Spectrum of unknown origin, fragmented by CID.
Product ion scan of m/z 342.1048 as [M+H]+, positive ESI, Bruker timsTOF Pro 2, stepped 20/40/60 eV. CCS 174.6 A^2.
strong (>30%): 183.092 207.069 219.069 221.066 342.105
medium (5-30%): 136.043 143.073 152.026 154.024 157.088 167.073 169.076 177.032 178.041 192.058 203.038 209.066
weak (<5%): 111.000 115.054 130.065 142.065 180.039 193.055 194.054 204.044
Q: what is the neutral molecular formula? C15H20ClN3O2S
Q: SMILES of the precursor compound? Cc1nn(-c2ccc(Cl)cc2)c(C)c1CNCCS(C)(=O)=O
